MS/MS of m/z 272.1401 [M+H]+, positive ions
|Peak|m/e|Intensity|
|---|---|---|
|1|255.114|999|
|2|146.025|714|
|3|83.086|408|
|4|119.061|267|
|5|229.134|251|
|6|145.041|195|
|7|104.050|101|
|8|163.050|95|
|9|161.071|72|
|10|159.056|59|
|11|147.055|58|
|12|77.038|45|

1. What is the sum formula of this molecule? C15H17N3O2
2. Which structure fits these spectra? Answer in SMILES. NC(=O)c1ccc(-c2noc(CC3CCCC3)n2)cc1
3. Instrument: Bruker timsTOF Pro 2
4. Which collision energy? 40 eV
5. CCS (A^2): 177.0
